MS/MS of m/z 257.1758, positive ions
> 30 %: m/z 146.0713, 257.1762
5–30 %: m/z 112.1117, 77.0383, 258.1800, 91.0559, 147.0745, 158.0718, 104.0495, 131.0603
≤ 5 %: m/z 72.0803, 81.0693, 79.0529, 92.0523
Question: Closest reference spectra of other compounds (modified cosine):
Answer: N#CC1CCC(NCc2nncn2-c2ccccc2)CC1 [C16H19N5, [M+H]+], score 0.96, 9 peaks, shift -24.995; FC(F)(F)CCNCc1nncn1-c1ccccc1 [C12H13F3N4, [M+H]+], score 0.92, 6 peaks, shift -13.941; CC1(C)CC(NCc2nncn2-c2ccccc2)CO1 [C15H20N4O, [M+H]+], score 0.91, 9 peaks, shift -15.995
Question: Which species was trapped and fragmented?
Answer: [M+H-CH3OH]+
Question: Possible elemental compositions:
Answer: C16H24N4O (-0.9 ppm), C9H21FN10 (+4.4 ppm), C14H29N2O2P (-6.7 ppm), C15H29ClN2O (-7.3 ppm); 9 CHNOPSFCl formulas within 10 ppm
Question: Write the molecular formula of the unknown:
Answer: C16H24N4O
Question: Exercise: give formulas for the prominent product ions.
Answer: 146.0713 C8H8N3+, 112.1117 C7H14N+, 77.0383 C6H5+
Question: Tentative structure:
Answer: c1cccc(-n2cnnc2CNCC(CC(C)C)OC)c1
Question: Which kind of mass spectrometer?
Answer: Bruker timsTOF Pro 2
Question: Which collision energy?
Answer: stepped 20/40/60 eV
Question: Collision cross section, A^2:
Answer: 160.8
